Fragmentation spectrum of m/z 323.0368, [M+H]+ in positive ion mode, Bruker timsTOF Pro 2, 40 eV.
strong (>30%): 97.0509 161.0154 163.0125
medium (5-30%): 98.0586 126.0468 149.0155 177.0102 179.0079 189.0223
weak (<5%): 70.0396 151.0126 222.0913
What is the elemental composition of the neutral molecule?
C13H11ClN4O2S
Predicted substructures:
aniline nitrogen; sulfonamide; benzene ring; aryl chloride
So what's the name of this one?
4-chloro-N-(1-methyl-1H-1,2,4-triazol-5-yl)naphthalene-1-sulfonamide
What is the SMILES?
Cn1ncnc1NS(=O)(=O)c1ccc(Cl)c2ccccc12
